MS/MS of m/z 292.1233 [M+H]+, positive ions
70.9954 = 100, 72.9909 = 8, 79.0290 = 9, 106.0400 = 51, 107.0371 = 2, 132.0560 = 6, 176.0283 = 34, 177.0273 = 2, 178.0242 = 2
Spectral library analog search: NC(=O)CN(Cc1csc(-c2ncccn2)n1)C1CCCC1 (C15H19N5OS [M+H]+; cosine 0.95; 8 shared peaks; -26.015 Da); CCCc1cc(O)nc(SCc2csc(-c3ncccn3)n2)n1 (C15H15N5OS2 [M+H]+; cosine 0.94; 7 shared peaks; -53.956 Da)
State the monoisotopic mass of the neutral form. 291.1154
Formula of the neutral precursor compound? C13H17N5OS
What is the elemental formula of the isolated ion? C13H18N5OS+
Write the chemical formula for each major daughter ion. 176.0283 C8H6N3S+, 79.0290 C4H3N2+
SMILES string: CC(C)N(CC(N)=O)Cc1csc(-c2ncccn2)n1
Instrument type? Bruker timsTOF Pro 2
Collision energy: 60 eV
CCS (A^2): 163.9
